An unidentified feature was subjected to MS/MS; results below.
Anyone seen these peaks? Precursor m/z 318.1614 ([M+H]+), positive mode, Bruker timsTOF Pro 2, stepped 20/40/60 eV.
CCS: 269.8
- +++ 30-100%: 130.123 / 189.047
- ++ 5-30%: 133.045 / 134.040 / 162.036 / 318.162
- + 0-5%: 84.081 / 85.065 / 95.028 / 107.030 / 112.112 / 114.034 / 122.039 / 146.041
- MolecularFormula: C17H20FN3O2
- Give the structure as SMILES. O1CCCC1CN(CC)C(=O)c1c[nH]nc1-c1ccccc1F
